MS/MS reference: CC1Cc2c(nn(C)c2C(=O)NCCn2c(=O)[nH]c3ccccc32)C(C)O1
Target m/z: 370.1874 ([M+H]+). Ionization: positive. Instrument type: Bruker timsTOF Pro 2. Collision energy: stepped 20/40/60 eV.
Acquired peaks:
MZ=149.071 intensity=100 assignment=C8H9N2O+
MZ=149.108 intensity=34 assignment=C9H13N2+
MZ=161.071 intensity=27 assignment=C9H9N2O+
MZ=175.087 intensity=66 assignment=C10H11N2O+
MZ=193.098 intensity=25 assignment=C10H13N2O2+
MZ=204.077 intensity=20 assignment=C10H10N3O2+
MZ=352.177 intensity=76 assignment=C19H22N5O2+
MZ=370.187 intensity=27 assignment=C19H24N5O3+
Ion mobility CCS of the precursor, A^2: 192.7
